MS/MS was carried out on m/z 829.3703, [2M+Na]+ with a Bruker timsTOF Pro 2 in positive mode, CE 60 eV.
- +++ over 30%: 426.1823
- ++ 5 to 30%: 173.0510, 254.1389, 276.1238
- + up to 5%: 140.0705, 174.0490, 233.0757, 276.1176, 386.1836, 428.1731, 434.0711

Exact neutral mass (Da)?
403.1907
Molecular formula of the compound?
C21H26FN3O4
Assign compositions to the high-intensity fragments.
173.0510 C10H6FN2+
Identify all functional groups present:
amide; benzene ring; morpholine; aryl fluoride
Top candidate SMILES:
Cc1cc(-c2noc(CCC(=O)N3CC(C)OC4(CCOCC4)C3)n2)ccc1F
